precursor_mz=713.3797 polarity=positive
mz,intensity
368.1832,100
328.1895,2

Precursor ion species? [2M+Na]+. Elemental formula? C20H27NO4. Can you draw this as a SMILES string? COc1ccc(C2(C(=O)N(C)C3COCC3O)CC3(CCC3)C2)cc1. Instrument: Bruker timsTOF Pro 2. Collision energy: 60 eV. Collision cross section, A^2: 271.6.
